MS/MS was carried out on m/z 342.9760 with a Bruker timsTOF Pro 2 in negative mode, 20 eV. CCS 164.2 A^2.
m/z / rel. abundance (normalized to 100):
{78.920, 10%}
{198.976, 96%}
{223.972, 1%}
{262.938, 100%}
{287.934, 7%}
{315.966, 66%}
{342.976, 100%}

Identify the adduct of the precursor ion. [M-H]-
Neutral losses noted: CHN (hydrogen cyanide) to 315.966
Neutral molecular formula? C12H13BrN2O3S
Functional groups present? methoxy; nitrile; sulfonamide; benzene ring; aryl bromide
Molecular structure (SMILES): COc1ccc(Br)c(CS(=O)(=O)NC2(C#N)CC2)c1
